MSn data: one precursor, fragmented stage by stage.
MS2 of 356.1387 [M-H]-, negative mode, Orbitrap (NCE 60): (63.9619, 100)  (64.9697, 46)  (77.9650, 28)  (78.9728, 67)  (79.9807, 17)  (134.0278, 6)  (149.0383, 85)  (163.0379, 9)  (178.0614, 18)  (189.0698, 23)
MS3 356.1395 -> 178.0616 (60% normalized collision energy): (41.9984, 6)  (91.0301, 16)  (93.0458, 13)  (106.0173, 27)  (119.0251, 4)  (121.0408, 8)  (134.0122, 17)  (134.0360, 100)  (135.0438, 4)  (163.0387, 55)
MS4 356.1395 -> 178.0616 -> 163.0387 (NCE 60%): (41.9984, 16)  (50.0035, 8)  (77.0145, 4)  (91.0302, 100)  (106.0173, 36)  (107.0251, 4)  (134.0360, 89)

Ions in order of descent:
C14H22N5O4S- -(C6H14N2O2S)-> C8H8N3O2- -(CH3)-> C7H5N3O2-
1. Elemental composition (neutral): C14H23N5O4S
2. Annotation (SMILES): Cn1c(N2CCC(NS(=O)(=O)N3CCCC3)C2)cc(=O)n(C)c1=O
